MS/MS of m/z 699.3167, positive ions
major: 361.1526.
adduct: [2M+Na]+
formula: C20H22N2O3
precursor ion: C40H44N4NaO6+
rdbe: 11
instrument: Bruker timsTOF Pro 2
collision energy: 20 eV
ccs: 270.8
